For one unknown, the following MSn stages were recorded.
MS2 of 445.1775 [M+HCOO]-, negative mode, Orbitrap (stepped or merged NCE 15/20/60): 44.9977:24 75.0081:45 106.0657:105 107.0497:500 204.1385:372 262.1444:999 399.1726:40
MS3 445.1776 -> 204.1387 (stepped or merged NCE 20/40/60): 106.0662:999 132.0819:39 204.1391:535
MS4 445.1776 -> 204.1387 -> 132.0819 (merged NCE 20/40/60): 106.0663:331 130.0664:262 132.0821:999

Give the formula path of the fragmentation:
C23H26FN2O6- -(C10H8FNO5)-> C13H18NO- -(C4H8O)-> C9H10N-
Q: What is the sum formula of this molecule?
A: C22H25FN2O4
Q: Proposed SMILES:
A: C1CCC(NC(=O)COc2cccc(C)c2)CC1OC(=O)Nc1ccc(F)cc1
